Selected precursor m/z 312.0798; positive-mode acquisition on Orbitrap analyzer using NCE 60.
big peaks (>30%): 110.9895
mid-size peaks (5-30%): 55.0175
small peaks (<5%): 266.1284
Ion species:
[M+H]+
Calculate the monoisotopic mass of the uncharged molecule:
311.0728
Elemental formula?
C16H13N3O2S
Elucidated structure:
O=C(c1cccs1)N1CC(c2nc(-c3ccccc3)no2)C1
